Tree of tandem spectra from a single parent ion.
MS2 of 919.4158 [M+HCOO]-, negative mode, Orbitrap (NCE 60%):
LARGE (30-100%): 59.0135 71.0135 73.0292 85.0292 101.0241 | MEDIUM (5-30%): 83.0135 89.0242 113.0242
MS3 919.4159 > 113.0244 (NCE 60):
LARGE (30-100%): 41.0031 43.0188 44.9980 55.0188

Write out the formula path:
C43H67O21- -(C38H62O18)-> C5H5O3-
Molecular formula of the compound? C42H66O19. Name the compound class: Steroids and steroid derivatives / Steroid lactones. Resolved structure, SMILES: COC1C(O)C(OC2CCC3(C)C(CCC4C3CCC35COC6(COC(=O)C6)C3CCC45O)C2)OC(C)C1OC1OC(CO)C(OC2OC(CO)C(O)C(O)C2O)C(O)C1O.
